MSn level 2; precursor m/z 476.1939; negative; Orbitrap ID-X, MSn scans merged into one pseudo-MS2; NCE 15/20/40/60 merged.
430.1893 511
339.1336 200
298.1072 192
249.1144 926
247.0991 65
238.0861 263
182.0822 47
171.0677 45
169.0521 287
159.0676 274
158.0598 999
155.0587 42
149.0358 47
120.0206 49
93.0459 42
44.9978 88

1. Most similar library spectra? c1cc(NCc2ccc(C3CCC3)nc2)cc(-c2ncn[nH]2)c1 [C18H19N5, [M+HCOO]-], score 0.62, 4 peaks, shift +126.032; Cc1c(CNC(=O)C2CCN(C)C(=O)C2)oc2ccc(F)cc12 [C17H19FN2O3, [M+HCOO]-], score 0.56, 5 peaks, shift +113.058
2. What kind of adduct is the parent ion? [M+HCOO]-
3. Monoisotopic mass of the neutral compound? 431.1957
4. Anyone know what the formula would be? C24H25N5O3
5. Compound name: 2-{4-BENZYL-5-METHYL-7-OXO-2-PHENYL-4H,7H-[1,2,4]TRIAZOLO[1,5-A]PYRIMIDIN-6-YL}-N-(2-METHOXYETHYL)ACETAMIDE
6. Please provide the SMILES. COCCNC(=O)Cc1c(C)n(Cc2ccccc2)c2nc(-c3ccccc3)nn2c1=O
